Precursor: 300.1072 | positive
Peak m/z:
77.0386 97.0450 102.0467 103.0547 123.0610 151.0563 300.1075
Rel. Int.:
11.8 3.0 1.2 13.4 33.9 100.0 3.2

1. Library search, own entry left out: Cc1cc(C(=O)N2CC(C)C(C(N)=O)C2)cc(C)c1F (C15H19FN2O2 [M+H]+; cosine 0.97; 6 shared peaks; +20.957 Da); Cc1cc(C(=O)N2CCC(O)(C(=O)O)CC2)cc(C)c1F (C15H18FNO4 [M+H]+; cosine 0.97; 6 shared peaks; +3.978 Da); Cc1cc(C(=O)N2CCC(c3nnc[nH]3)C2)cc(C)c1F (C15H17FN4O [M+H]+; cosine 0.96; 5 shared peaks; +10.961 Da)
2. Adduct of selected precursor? [M+H]+
3. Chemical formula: C14H18FNO3S
4. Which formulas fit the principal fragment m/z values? 151.0563 C9H8FO+; 123.0610 C8H8F+; 103.0547 C8H7+
5. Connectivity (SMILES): Cc1cc(C(=O)NCC2(S(C)(=O)=O)CC2)cc(C)c1F
6. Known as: 4-fluoro-N-[(1-methanesulfonylcyclopropyl)methyl]-3,5-dimethylbenzamide
7. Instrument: Bruker timsTOF Pro 2
8. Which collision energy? 20/40/60 eV combined
9. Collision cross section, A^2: 169.7
